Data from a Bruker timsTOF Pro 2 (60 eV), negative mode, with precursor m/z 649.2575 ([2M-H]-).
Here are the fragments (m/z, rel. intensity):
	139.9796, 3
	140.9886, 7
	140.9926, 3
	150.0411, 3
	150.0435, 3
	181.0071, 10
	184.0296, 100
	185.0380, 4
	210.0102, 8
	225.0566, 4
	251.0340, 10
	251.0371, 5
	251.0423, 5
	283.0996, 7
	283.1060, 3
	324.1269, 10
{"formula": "C12H19N7O2S", "fragments": "225.0566 C7H9N6OS-, 184.0296 C5H6N5OS-, 150.0435 C5H4N5O-", "groups": "urea; thioether", "smiles": "Cc1nn2c(SCCNC(=O)NC(C)(C)C)nnc2nc1O"}
